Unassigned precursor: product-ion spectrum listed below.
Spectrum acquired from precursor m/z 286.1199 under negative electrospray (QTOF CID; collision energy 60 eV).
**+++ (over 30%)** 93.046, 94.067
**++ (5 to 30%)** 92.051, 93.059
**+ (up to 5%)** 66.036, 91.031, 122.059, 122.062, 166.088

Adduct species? [M-H]-. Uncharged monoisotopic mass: 287.1270. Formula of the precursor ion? C15H16N3O3-. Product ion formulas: 94.067 C6H8N-; 93.059 C6H7N-; 93.046 C5H5N2-; 92.051 C6H6N-. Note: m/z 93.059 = C6H7N-. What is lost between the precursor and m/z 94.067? C9H8N2O3. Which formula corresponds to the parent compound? C15H17N3O3. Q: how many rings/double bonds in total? 9. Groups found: ester; amide; pyridine. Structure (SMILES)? CCOC(=O)c1c(C)[nH]c(C(=O)Nc2cccnc2)c1C.
